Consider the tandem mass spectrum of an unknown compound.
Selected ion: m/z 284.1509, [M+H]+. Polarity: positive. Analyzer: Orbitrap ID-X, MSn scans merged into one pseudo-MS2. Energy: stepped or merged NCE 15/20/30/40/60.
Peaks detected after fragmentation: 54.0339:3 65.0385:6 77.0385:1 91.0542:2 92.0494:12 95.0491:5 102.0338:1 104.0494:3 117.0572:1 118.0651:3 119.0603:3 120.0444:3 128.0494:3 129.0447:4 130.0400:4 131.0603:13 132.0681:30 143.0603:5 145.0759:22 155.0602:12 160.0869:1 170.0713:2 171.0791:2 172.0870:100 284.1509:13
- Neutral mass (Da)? 283.1433
- Write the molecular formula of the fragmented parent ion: C15H18N5O+
- Fragmentation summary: 172.0870 C10H10N3+; 155.0602 C10H7N2+; 145.0759 C9H9N2+; 143.0603 C9H7N2+; 128.0494 C9H6N+; 92.0494 C6H6N+
- What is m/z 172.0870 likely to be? C10H10N3+
- For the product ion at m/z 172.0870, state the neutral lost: C5H8N2O
- Based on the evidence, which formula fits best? C15H17N5O
- Determine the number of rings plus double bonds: 10
- Moieties: aniline nitrogen, benzene ring, pyrazole
- Structure, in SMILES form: CC(C)c1noc(CNc2ccccc2-n2cccn2)n1
